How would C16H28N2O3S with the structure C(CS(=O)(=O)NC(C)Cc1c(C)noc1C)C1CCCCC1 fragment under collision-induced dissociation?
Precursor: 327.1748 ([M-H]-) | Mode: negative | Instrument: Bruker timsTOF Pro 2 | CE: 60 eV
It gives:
63.963 999 O2S-
64.970 853 HO2S-
66.036 161 C4H4N-
69.035 807
77.979 989 CH2O2S-
78.974 290 HNO2S-
79.983 309 H2NO2S-
92.050 44 C6H6N-
104.989 190 C2H3NO2S-
105.995 225 C2H4NO2S-
110.062 69 C6H8NO-
110.067 89
175.079 50 C8H15O2S-
190.090 72 C8H16NO2S-
216.107 109 C10H18NO2S-
216.115 85
